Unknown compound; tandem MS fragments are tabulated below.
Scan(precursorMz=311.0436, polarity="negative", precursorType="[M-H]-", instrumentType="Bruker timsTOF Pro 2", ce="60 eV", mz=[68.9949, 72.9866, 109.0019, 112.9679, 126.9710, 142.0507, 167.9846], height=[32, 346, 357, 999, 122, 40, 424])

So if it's [M-H]-, the molecule itself is 311.0436 + 1.0073 = 312.0509 Da.
Accurate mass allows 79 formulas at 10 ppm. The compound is C9H11F3N4O3S (+1.5 ppm, 5 rings plus double bonds).
Taking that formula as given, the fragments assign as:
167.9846 C3HF3N3S-, loss of C6H9NO3
68.9949 CF3-, loss of C8H10N4O3S
Substructure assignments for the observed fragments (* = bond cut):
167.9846 *Nc1nnc(C(F)(F)F)s1
68.9949 *C(F)(F)F
Identification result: 3-[3-(hydroxymethyl)oxolan-3-yl]-1-[5-(trifluoromethyl)-1,3,4-thiadiazol-2-yl]urea (C9H11F3N4O3S) with SMILES O=C(Nc1nnc(C(F)(F)F)s1)NC1(CO)CCOC1.
